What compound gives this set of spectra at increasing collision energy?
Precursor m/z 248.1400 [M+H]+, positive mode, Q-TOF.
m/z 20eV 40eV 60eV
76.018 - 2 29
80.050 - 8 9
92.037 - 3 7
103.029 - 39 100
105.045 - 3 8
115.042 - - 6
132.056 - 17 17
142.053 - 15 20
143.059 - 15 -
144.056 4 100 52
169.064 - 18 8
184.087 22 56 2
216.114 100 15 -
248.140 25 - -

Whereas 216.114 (C12H14N3O+) is the most intense fragment under gentle conditions, 103.029 (C6H3N2+) prevails under harsh ones.
Question: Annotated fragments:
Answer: 216.114 C12H14N3O+, 184.087 C11H10N3+, 144.056 C8H6N3+, 143.059 C9H7N2+, 142.053 C9H6N2+, 132.056 C7H6N3+, 103.029 C6H3N2+, 76.018 C5H2N+
Question: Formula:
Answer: C13H17N3O2
Question: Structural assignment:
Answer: COCC1CC(OC)CN1c1ccc(C#N)cn1
